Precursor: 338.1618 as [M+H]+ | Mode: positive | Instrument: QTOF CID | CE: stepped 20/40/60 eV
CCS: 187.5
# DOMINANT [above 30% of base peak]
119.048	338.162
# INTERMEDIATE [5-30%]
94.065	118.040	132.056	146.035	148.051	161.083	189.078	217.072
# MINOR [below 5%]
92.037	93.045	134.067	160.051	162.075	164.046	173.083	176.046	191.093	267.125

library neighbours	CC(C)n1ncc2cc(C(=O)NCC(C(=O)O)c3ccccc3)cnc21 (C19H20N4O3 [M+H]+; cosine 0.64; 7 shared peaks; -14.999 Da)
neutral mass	337.1539
formula	C18H19N5O2
precursor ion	C18H20N5O2+
name	N-(2,5-dimethylphenyl)-2-(N-methyl-1-{[1,2,4]triazolo[4,3-a]pyridin-6-yl}formamido)acetamide
smiles	Cc1ccc(C)c(NC(=O)CN(C)C(=O)c2ccc3nncn3c2)c1
